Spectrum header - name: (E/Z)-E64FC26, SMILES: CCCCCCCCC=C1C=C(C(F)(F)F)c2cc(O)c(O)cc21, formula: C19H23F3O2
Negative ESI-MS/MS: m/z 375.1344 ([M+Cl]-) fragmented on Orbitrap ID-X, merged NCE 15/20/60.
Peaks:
- S [30-100%]: 339.156
- M [5-30%]: 240.039 220.033 44.998 319.150
- W [0-5%]: 248.064
